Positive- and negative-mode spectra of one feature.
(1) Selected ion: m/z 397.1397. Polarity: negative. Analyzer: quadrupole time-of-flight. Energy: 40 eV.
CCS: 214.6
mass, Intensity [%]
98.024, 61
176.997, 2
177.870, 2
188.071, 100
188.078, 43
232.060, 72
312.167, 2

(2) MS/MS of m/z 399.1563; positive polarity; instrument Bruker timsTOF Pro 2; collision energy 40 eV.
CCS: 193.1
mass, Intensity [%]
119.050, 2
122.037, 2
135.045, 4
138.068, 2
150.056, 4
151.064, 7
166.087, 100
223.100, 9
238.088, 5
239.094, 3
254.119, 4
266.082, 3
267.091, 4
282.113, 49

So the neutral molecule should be 398.1470 from 397.1397 as [M-H]-; 398.1490 from 399.1563 as [M+H]+.
Which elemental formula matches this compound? C21H22N2O6. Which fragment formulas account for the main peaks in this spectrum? from the [M-H]- precursor, 232.060 C12H10NO4-; 188.071 C11H10NO2-; 98.024 C4H4NO2-. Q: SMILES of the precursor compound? c1cc(CNC(=O)C2CC(=O)N(c3ccc(OC)c(OC)c3)C2)cc(C(=O)O)c1. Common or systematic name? 3-({[1-(3,4-dimethoxyphenyl)-5-oxopyrrolidin-3-yl]formamido}methyl)benzoic acid.
